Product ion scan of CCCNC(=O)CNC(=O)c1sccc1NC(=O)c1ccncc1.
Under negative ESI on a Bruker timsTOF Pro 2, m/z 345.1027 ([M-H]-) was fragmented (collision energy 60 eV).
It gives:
mz = [78.0347,95.9910,123.9859,148.0101,174.0254,175.0332,176.0173,201.0129]
intensity = [678,159,999,219,223,896,680,969]
label = ["C5H4N-","C4H2NS-","C5H2NOS-","C7H4N2S-","","C9H7N2S-","","C10H5N2OS-"]
